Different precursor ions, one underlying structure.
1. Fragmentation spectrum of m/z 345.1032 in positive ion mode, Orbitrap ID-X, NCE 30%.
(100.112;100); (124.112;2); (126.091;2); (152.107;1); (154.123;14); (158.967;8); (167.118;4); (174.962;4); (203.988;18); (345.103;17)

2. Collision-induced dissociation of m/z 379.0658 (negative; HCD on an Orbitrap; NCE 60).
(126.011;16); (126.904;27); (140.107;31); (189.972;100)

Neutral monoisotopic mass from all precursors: 344.0959 from 345.1032 as [M+H]+; 344.0964 from 379.0658 as [M+Cl]-.
Candidate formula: C15H21ClN2O3S. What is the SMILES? CC1CCN(C(=O)CCNS(=O)(=O)c2ccc(Cl)cc2)CC1.
